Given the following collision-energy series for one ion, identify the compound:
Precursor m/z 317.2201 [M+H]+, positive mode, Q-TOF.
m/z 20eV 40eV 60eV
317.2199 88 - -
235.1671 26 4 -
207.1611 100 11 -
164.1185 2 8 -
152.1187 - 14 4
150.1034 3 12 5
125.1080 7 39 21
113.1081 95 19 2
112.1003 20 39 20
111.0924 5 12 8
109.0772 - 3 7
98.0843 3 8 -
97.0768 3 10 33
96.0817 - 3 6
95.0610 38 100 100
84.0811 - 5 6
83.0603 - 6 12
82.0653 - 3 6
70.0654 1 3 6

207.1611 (C11H19N4+) dominates at low energy and 95.0610 (C5H7N2+) at high energy.
{"fragments": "235.1671 C11H19N6+, 207.1611 C11H19N4+, 152.1187 C8H14N3+, 150.1034 C8H12N3+, 125.1080 C7H13N2+, 113.1081 C6H13N2+, 112.1003 C6H12N2+, 111.0924 C6H11N2+", "formula": "C15H24N8", "smiles": "CC1CN(Cc2nnnn2C2CC2)CCN1Cc1nccn1C"}
